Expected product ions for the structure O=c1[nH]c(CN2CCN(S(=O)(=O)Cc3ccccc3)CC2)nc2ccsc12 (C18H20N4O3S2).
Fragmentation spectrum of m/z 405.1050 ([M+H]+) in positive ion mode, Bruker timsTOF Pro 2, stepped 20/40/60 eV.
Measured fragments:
Major (above 30% of base peak) at m/z 91.055 [C7H7+], 405.106 [C18H21N4O3S2+].
Moderate (5-30%) at m/z 99.092 [C5H11N2+], 189.139, 341.143.
Minor (below 5%) at m/z 65.039 [C5H5+], 84.069 [C4H8N2+], 97.076 [C5H9N2+], 165.012 [C7H5N2OS+], 166.020 [C7H6N2OS+], 167.027 [C7H7N2OS+], 249.081 [C11H13N4OS+], 253.100 [C12H17N2O2S+].
